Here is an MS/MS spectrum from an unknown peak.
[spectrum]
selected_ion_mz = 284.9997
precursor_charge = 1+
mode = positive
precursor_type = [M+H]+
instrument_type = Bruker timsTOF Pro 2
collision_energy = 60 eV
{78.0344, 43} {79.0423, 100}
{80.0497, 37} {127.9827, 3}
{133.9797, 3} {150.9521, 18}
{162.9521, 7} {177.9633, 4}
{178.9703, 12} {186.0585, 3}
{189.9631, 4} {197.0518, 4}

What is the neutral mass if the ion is [M+H]+? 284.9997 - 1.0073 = 283.9924 Da.
Of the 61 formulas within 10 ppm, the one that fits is C12H7Cl2FN2O (+1.7 ppm, RDBE 9).
Annotated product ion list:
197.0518 C12H6FN2+, loss of Cl2H2O
189.9631 C7H3Cl2FN+, loss of C5H5NO
186.0585 C11H7FN2+, loss of CHCl2O
177.9633 C6H3Cl2FN+, loss of C6H5NO
162.9521 C6H2Cl2F+, loss of C6H6N2O
127.9827 C6H2ClF+, loss of C6H6ClN2O
80.0497 C5H6N+, loss of C7H2Cl2FNO
78.0344 C5H4N+, loss of C7H4Cl2FNO
Formula C12H7Cl2FN2O - structure c1ccncc1C(=O)Nc1cc(Cl)c(Cl)cc1F.
